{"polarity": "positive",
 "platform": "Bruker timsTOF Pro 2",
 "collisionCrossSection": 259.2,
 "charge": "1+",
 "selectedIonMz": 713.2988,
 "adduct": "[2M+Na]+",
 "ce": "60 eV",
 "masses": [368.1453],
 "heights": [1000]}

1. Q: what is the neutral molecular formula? C17H22F3NO3
